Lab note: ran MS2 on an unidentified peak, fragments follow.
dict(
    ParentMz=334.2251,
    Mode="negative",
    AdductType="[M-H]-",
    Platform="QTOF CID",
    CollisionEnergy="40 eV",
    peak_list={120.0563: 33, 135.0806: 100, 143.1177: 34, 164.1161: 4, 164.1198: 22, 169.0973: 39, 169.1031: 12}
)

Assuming [M-H]-, subtracting the adduct gives 334.2251 + 1.0073 = 335.2324 Da for the neutral.
Formula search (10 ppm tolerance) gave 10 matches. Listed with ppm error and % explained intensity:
C17H29N5O2 +0.7 ppm, 100%
C14H30FN5O3 -2.7 ppm, 37%
C15H28F3N5 +8.0 ppm, 80%
Looks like C17H29N5O2 is the answer: fragments fit, +0.7 ppm, RDBE 6.
Subformula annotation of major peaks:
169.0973 C8H13N2O2-, loss of C9H15N3
164.1198 C9H14N3-, loss of C8H14N2O2
143.1177 C7H15N2O-, loss of C10H13N3O
120.0563 C6H6N3-, loss of C11H22N2O2
Candidate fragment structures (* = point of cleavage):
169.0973 *C(=O)NC(C)C(=O)NC(C)CC
164.1198 *Nc1ccc(N(CC)CC)nc1
143.1177 *NC(C)C(=O)NC(C)CC
Conclusion: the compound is CCC(C)NC(=O)C(C)NC(=O)Nc1ccc(N(CC)CC)nc1, formula C17H29N5O2.
